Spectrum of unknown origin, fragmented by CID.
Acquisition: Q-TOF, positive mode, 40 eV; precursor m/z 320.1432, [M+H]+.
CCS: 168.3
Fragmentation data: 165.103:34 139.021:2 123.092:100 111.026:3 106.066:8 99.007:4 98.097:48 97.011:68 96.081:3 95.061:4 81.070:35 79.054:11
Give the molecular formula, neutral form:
C16H21N3O2S
Putative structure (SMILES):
Cc1nc(C2(NC(=O)CCc3cccs3)CCCCC2)no1
